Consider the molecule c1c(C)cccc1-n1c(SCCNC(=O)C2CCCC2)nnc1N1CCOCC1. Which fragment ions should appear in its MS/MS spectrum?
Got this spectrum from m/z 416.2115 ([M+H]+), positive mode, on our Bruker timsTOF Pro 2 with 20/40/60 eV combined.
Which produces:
69.0701; I=51 | 140.1074; I=1000 | 277.1122; I=226 | 416.2122; I=156
CCS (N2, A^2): 208.9
